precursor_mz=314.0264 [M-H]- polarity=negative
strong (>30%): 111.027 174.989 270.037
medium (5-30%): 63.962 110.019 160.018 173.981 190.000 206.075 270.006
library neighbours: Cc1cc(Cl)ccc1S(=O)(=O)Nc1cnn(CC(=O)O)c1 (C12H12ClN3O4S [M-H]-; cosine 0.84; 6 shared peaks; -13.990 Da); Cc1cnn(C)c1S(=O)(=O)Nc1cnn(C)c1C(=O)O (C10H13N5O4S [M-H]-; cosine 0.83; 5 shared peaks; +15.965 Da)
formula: C11H13N3O4S2
precursor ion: C11H12N3O4S2-
smiles: Cc1cc(S(=O)(=O)Nc2cnn(CC(=O)O)c2)c(C)s1
instrument: Orbitrap ID-X
collision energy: NCE 30%
